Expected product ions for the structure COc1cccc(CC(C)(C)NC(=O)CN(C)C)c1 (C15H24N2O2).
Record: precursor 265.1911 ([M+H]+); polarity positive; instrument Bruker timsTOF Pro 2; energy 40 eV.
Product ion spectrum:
121.066 <1.00> (C8H9O+)
91.055 <0.18> (C7H7+)
135.081 <0.07>
77.039 <0.04> (C6H5+)
103.087 <0.04> (C4H11N2O+)
109.065 <0.03> (C7H9O+)
105.070 <0.03> (C8H9+)
CCS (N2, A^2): 164.1
